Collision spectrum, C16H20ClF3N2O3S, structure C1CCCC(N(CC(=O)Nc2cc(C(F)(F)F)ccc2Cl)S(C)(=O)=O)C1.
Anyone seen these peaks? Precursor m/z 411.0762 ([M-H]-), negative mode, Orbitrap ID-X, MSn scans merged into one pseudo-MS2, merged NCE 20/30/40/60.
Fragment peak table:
#M/Z|RA (%)
41.0031|20
60.9752|22
63.9620|8
78.9854|13
98.0037|6
118.0100|5
138.0160|7
152.1078|2
158.0220|8
193.9985|37
216.0697|100
331.0828|2
333.0983|83
411.0762|44
